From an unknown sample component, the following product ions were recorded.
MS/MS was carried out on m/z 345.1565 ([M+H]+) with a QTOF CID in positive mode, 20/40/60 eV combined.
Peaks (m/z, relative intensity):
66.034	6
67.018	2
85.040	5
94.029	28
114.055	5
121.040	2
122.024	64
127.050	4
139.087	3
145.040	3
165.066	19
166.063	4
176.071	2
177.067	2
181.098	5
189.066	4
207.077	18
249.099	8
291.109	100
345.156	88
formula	C17H20N4O4
smiles	Cc1nnc(C2CN(C(=O)c3ccnc(OC4CCC4)c3)CCO2)o1
name	4-(2-cyclobutoxypyridine-4-carbonyl)-2-(5-methyl-1,3,4-oxadiazol-2-yl)morpholine
